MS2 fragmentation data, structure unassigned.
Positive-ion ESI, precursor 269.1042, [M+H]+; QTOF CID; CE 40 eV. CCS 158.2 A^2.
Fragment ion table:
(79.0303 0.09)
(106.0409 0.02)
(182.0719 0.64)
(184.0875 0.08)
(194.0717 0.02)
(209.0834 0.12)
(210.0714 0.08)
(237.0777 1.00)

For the [M+H]+ case the neutral comes to 269.1042 - 1.0073 = 268.0969 Da.
Formula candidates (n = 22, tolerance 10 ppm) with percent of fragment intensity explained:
C11H13FN4O3 -0.9 ppm, 96%
C12H17N2O3P -2.8 ppm, 96%
C14H12N4O2 +3.3 ppm, 96%
C13H17ClN2O2 -3.5 ppm, 96%
C9H18FN2O4P -7.1 ppm, 69%
Equal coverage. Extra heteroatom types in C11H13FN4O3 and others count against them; C14H12N4O2 stands (+3.3 ppm, RDBE 11).
Assign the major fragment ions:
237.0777 C13H9N4O+, loss of methanol (CH4O)
209.0834 C12H9N4+, loss of C2H4O2
Here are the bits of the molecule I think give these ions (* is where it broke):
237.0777 *C(=O)Nc1c(-c2ccccc2)nc2ncccn12
209.0834 *Nc1c(-c2ccccc2)nc2ncccn12
Confirmed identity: methyl N-{2-phenylimidazo[1,2-a]pyrimidin-3-yl}carbamate, C14H12N4O2, c1ccn2c(NC(=O)OC)c(-c3ccccc3)nc2n1
